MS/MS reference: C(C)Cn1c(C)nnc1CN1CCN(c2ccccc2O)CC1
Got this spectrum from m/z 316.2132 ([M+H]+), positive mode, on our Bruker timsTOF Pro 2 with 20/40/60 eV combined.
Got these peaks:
strong (>30%): 191.1191 [C11H15N2O+]
medium (5-30%): 120.0450 [C7H6NO+] 148.0764 [C9H10NO+] 176.0952 316.2133 [C17H26N5O+]
weak (<5%): 70.0654 [C4H8N+]
CCS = 175.8
